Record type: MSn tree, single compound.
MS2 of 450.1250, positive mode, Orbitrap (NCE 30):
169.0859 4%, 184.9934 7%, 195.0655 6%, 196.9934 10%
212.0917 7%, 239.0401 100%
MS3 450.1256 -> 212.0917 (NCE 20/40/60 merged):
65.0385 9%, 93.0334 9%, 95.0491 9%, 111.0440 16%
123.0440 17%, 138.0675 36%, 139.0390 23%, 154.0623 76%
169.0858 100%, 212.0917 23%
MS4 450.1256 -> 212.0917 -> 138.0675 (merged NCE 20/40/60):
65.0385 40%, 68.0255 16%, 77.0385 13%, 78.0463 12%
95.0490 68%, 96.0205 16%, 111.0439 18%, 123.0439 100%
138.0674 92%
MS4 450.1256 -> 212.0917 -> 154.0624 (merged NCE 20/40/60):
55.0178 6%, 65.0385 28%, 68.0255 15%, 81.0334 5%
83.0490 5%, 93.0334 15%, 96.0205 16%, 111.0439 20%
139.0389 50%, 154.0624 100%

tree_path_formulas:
C21H25ClN3O4S+ -(C11H11ClN2S)-> C10H14NO4+ -(C2H4NO2)-> C8H10O2+
C21H25ClN3O4S+ -(C11H11ClN2S)-> C10H14NO4+ -(C2H4NO)-> C8H10O3+
Precursor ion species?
[M+H]+
Which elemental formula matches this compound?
C21H24ClN3O4S
Proposed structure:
COc1cc(C(=O)NC(=S)Nc2cccc(Cl)c2N2CCCC2)cc(OC)c1OC
